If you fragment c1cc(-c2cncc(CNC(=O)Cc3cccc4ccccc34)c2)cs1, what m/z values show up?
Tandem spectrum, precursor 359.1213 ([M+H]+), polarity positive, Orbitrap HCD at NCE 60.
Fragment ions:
+++ > 30 %: 174.037 141.069
++ 5–30 %: 217.043 191.063 189.048 175.045 173.029 147.026 130.065
+ ≤ 5 %: 359.121 314.100 213.048 162.037 140.049 83.060 68.049
